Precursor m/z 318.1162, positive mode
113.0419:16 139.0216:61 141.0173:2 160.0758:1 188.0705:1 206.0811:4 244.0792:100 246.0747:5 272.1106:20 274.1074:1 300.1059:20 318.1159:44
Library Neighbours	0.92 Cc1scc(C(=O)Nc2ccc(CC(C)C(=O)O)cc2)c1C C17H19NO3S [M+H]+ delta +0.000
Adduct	[M+H]+
Candidate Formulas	C17H19NO3S (+1.1 ppm), C12H22F3NOS2 (-1.8 ppm), C10H13F6N5 (+4.4 ppm), C10H16FN7O2S (+6.0 ppm), C13H19NO8 (-6.8 ppm); 48 CHNOPSFCl formulas within 10 ppm
Formula	C17H19NO3S
Fragments	300.1059 C17H18NO2S+, 272.1106 C16H18NOS+, 244.0792 C14H14NOS+, 206.0811 C11H12NO3+, 139.0216 C7H7OS+, 113.0419 C6H9S+
Neutral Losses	H2O (water) to 300.1059; CH2O2 (formic acid (or H2O + CO)) to 272.1106
Smiles	O=C(O)C(C)Cc1ccc(NC(=O)c2cc(C)sc2C)cc1
Instrument	Bruker timsTOF Pro 2
Collision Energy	20 eV
Ccs	181.1
